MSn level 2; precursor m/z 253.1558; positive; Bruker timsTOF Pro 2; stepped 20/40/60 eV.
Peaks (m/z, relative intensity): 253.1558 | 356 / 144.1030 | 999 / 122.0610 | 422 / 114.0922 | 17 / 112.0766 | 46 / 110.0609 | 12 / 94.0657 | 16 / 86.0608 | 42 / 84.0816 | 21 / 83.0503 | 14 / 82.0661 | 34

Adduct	[M+H]+
Neutral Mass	252.1474
Precursor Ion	C13H21N2O3+
Fragments	144.1030 C7H14NO2+, 122.0610 C7H8NO+, 112.0766 C6H10NO+, 86.0608 C4H8NO+, 82.0661 C5H8N+
Formula	C13H20N2O3
Rdbe	5
Groups	alcohol; methoxy; tertiary amine; pyrrolidine
Smiles	C1CC1c1cnc(CN2CC(OC)CC2CO)o1
